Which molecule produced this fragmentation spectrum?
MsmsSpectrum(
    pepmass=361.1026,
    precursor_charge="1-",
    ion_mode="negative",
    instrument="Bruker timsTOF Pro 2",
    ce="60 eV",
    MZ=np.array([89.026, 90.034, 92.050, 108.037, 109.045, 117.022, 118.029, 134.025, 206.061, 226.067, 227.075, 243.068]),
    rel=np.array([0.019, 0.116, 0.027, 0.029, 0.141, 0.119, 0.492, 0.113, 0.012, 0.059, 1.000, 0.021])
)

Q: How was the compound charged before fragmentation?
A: [M-H]-
Q: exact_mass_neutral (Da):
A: 362.1100
Q: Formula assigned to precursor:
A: C18H18FN2O3S-
Q: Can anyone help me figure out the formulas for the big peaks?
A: 226.067 C14H9FNO-; 118.029 C7H4NO-; 117.022 C7H3NO-; 109.045 C7H6F-; 90.034 C6H4N-
Q: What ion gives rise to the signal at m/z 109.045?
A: C7H6F-
Q: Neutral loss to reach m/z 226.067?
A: C4H9NO2S
Q: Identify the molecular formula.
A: C18H19FN2O3S
Q: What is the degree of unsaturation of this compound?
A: 10
Q: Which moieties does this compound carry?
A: amide; sulfonamide; benzene ring; pyrrolidine; aryl fluoride
Q: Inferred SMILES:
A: c1cc(F)c(C)cc1C(=O)Nc1ccc(S(=O)(=O)N2CCCC2)cc1
